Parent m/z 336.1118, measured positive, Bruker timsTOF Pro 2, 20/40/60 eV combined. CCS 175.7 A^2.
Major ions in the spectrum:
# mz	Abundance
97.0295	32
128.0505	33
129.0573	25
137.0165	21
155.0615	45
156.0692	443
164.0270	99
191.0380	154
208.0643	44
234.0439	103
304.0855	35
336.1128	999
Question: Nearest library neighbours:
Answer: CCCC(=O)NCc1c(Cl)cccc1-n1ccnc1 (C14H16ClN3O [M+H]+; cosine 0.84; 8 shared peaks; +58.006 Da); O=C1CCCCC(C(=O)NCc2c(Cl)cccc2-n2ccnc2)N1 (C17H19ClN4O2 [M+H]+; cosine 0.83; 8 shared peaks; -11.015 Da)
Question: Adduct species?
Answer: [M+H]+
Question: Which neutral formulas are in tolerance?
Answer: C16H18ClN3O3 (+2.5 ppm), C14H15ClFN7 (-4.9 ppm), C10H19F2NO9 (+5.2 ppm), C10H18F4N3O3P (+7.0 ppm), C14H17ClF3N3O (+9.8 ppm); 74 CHNOPSFCl formulas within 10 ppm
Question: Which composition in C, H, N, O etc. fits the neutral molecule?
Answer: C16H18ClN3O3
Question: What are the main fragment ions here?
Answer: 304.0855 C15H15ClN3O2+, 234.0439 C11H9ClN3O+, 208.0643 C10H11ClN3+, 191.0380 C10H8ClN2+, 164.0270 C9H7ClN+
Question: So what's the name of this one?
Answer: N-{[2-chloro-6-(1H-imidazol-1-yl)phenyl]methyl}-3-methoxyoxolane-3-carboxamide
Question: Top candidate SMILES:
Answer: COC1(C(=O)NCc2c(Cl)cccc2-n2ccnc2)CCOC1
